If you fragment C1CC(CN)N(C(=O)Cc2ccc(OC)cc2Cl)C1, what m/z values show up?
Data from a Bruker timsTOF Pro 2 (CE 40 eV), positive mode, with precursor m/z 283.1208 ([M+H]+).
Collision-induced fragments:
**>30%** 84.081 [C5H10N+]	155.026 [C8H8ClO+]
**5-30%** 266.095 [C14H17ClNO2+]
**<5%** 91.054 [C7H7+]
Ion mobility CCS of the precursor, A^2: 167.1
